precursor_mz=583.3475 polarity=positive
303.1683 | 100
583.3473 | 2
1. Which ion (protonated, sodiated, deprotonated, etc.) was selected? [2M+Na]+
2. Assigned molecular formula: C15H24N2O3
3. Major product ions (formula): 303.1683 C15H24N2NaO3+
4. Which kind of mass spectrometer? Bruker timsTOF Pro 2
5. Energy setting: stepped 20/40/60 eV
6. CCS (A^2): 240.4
